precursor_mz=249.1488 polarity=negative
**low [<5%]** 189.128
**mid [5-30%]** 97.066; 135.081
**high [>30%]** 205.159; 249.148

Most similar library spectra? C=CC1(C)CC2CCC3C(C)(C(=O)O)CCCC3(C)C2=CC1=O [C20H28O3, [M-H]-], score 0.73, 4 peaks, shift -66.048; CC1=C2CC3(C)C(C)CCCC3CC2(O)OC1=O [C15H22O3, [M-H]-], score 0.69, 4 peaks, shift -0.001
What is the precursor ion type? [M-H]-
Exact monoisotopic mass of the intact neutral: 250.1569
Possible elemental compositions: C13H24F2S (-2.4 ppm), C8H19FN6O2 (+2.9 ppm), C15H22O3 (-3.3 ppm); 5 CHNOPSFCl formulas within 5 ppm
What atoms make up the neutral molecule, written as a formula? C15H22O3
Please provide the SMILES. C=C(C(=O)O)C1CCC2(C)CCCC(=C)C2C1O
Which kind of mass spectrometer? Orbitrap ID-X
CE: stepped or merged NCE 20/45/60
